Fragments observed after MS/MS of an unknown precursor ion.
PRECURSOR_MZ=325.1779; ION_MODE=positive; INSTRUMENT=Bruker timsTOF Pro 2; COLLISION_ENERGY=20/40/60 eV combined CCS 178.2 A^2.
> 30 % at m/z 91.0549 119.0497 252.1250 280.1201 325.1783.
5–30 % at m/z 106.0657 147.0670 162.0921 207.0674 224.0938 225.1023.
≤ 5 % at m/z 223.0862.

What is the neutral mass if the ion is [M+H]+? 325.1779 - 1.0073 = 324.1706 Da.
Taking C17H20N6O from the 35 candidates at 10 ppm (+2.4 ppm error, RDBE 11).
The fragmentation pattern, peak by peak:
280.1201 C15H14N5O+, loss of dimethylamine or ethylamine (C2H7N)
252.1250 C14H14N5+, loss of C3H7NO
224.0938 C12H10N5+, loss of C5H11NO
119.0497 C8H7O+, loss of C9H14N6
91.0549 C7H7+, loss of C10H14N6O; benzyl/tropylium
Each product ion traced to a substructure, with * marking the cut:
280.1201 *C(=O)c1cccc(CNc2ncnc3c2ncn3CC)c1
252.1250 *c1cccc(CNc2ncnc3c2ncn3CC)c1
224.0938 *c1cccc(CNc2ncnc3c2ncn3*)c1
119.0497 *Cc1cccc(C(*)=O)c1
These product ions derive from CN(C)C(=O)c1cccc(CNc2ncnc3c2ncn3CC)c1, molecular formula C17H20N6O.
